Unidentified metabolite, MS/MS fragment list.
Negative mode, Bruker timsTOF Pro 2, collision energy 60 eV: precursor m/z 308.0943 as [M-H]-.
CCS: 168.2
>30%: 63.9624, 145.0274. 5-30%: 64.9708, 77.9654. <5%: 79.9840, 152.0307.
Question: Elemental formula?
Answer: C13H18F3NO2S
Question: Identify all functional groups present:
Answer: sulfonamide, benzene ring, trifluoromethyl
Question: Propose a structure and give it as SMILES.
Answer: CCCCS(=O)(=O)NC(C)c1cccc(C(F)(F)F)c1
